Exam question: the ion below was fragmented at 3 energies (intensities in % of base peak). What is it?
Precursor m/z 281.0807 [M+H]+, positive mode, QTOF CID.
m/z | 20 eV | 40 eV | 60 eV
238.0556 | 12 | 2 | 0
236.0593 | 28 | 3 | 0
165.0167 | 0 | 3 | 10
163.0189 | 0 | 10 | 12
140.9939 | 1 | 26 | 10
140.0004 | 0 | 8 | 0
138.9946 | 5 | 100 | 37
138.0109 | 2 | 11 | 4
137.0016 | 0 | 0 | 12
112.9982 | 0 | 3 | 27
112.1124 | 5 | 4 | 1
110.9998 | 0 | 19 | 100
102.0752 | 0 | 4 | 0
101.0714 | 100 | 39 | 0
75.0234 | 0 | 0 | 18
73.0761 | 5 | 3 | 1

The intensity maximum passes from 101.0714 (C4H9N2O+) at low energy to 110.9998 (C6H4Cl+) at high energy.
Question: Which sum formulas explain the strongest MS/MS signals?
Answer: 236.0593 C11H11ClN3O+; 110.9998 C6H4Cl+; 101.0714 C4H9N2O+; 75.0234 C6H3+
Question: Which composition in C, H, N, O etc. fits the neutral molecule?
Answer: C12H13ClN4O2
Question: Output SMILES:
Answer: c1(Cl)ccc(-c2nc(CN(C)CC(N)=O)no2)cc1
